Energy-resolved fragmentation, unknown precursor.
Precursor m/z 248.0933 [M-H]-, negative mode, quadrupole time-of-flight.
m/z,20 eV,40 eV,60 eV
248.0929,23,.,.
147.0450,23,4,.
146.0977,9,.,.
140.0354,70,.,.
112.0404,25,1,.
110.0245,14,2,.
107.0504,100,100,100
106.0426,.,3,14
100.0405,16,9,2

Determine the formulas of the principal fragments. 147.0450 C9H7O2-; 140.0354 C6H6NO3-; 112.0404 C5H6NO2-; 110.0245 C5H4NO2-; 107.0504 C7H7O-; 106.0426 C7H6O-; 100.0405 C4H6NO2-. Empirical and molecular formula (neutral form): C13H15NO4. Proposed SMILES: c1cccc(C)c1OCC(=O)NC1(C(=O)O)CC1. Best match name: 1-[2-(2-methylphenoxy)acetamido]cyclopropane-1-carboxylic acid.
